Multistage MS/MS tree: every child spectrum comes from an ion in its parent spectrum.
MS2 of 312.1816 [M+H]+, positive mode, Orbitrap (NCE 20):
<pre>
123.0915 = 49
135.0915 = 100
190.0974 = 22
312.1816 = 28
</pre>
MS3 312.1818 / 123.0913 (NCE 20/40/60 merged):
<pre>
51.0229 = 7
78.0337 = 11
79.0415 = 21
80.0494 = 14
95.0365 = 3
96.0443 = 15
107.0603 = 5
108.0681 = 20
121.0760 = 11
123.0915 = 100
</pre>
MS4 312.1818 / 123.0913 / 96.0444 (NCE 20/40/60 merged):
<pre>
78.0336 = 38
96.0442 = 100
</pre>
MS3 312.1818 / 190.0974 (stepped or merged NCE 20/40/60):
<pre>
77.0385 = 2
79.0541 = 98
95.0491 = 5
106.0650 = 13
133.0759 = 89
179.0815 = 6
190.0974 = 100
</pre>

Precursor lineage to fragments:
C17H22N5O+, minus C10H11N3O gives C7H11N2+
C17H22N5O+, minus C7H10N2 gives C10H12N3O+
- What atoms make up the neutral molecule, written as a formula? C17H21N5O
- Compound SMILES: CN(C)c1ncccc1CNC(=O)c1ncnc2c1CCCC2
